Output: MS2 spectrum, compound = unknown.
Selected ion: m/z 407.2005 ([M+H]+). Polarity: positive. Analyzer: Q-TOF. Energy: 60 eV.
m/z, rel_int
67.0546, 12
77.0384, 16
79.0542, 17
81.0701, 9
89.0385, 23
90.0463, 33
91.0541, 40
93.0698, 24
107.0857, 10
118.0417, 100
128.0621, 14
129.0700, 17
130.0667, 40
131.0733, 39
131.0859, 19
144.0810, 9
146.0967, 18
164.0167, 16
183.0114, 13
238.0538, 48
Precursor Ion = C21H31N2O4S+
Diagnostic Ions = 77.0384 = phenyl
Formula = C21H30N2O4S
Groups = amide; sulfonamide; benzene ring
Smiles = Cc1ccc(S(=O)(=O)NC2CC2)cc1C(=O)NCC1CCC2(CCCCC2)O1
